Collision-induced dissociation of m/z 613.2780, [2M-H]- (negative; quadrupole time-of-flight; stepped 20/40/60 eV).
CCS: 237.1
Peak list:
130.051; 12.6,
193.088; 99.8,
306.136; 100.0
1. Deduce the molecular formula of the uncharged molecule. C16H21NO5
2. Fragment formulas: 306.136 C16H20NO5-; 130.051 C5H8NO3-
3. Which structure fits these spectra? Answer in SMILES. CCOc1ccc(CCC(=O)N2CCOCC2C(=O)O)cc1
